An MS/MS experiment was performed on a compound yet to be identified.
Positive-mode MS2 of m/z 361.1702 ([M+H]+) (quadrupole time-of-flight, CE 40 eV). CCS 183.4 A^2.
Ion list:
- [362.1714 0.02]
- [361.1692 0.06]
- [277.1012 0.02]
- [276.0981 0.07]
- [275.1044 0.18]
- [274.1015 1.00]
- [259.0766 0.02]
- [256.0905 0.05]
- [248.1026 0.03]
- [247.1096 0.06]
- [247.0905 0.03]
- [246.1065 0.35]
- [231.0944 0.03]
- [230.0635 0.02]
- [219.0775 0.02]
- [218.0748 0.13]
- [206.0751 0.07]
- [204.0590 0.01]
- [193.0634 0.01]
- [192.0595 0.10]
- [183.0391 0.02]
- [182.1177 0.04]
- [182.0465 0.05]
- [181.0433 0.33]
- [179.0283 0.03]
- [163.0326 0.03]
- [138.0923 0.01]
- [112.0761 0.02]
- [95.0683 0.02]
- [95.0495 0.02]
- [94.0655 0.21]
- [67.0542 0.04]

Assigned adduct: [M+H]+. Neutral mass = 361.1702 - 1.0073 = 360.1629 Da.
Taking C18H24N4O2S from the 72 candidates at 10 ppm (+2.6 ppm error, RDBE 9).
Identify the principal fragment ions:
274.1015 C14H16N3OS+, loss of morpholine (C4H9NO)
246.1065 C13H16N3S+, loss of C5H9NO2
218.0748 C11H12N3S+, loss of C7H13NO2
192.0595 C9H10N3S+, loss of C9H15NO2
94.0655 C6H8N+, loss of C12H17N3O2S
Substructure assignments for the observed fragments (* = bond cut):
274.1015 *C(=O)C1CCCN(c2ncnc3sc(C)c(C)c23)C1
246.1065 *C1CCCN(c2ncnc3sc(C)c(C)c23)C1
Result: 4-(1-{5,6-dimethylthieno[2,3-d]pyrimidin-4-yl}piperidine-3-carbonyl)morpholine | C18H24N4O2S | Cc1sc2ncnc(N3CCCC(C(=O)N4CCOCC4)C3)c2c1C
